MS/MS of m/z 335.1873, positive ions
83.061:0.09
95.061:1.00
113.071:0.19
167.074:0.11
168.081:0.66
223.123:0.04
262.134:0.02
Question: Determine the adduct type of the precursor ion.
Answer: [M+H]+
Question: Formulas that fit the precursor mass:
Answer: C20H22N4O (+2.0 ppm), C10H20F2N10O (+3.2 ppm), C15H28FN2O3P (-6.4 ppm), C13H19FN10 (+6.6 ppm), C11H25F3N4O4 (-8.3 ppm); 32 CHNOPSFCl formulas within 10 ppm
Question: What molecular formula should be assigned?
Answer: C20H22N4O
Question: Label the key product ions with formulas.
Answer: 168.081 C12H10N+, 113.071 C5H9N2O+, 95.061 C5H7N2+
Question: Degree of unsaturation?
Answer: 12
Question: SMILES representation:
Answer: Cn1nccc1C1OCCC1NCc1cccc(-c2cccnc2)c1
Question: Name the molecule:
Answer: (2S,3S)-2-(1-methyl-1H-pyrazol-5-yl)-N-{[3-(pyridin-3-yl)phenyl]methyl}oxolan-3-amine
Question: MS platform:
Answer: Bruker timsTOF Pro 2
Question: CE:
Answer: 40 eV
Question: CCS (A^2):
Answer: 174.9
